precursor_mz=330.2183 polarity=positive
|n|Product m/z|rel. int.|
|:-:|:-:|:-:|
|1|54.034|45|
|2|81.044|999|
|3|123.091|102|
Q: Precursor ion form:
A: [M+H]+
Q: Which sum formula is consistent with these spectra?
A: C19H27N3O2
Q: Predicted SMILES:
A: COc1cc2c(cc1OC)CCN(Cc1cnn(C(C)C)c1)CC2
Q: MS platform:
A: Orbitrap ID-X
Q: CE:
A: 60% (normalized)
